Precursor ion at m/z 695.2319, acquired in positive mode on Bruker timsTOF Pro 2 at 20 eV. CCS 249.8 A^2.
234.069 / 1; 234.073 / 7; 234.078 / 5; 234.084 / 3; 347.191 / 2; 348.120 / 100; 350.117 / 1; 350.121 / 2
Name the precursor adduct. [2M+H]+
What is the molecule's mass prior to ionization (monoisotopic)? 347.1117
Formula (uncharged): C16H17N3O6
Output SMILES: COCc1nc(C2COCCN2C(=O)c2cccc(C(=O)O)c2)no1
